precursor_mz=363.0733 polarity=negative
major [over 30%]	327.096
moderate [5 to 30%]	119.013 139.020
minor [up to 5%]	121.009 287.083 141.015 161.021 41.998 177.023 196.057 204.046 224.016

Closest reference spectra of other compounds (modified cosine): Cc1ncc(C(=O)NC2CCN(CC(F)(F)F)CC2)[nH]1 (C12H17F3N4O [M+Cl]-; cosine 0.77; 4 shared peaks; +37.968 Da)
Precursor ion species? [M+Cl]-
Candidate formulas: C17H19ClF2O2 (-0.8 ppm), C15H15F3N2O3 (+1.3 ppm), C18H14F2N2O2 (+4.8 ppm); 38 CHNOPSFCl formulas within 5 ppm
Molecular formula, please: C15H15F3N2O3
Which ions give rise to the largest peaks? 327.096 C15H14F3N2O3-, 287.083 C15H12FN2O3-, 121.009 C7H2FO-, 119.013 C7H3O2-
Which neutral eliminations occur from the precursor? ClH (hydrogen chloride) to 327.096
Tentative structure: O=C(c1cc(O)ccc1C(F)(F)F)N1CCN(C2CC2)C(=O)C1
Instrument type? Orbitrap ID-X
Energy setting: NCE 15/20/60 merged
